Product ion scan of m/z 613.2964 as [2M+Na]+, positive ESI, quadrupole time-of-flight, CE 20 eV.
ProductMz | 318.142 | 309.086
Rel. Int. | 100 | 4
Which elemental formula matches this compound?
C14H21N3O4
What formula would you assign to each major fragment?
318.142 C14H21N3NaO4+
In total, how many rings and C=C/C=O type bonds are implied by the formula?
6
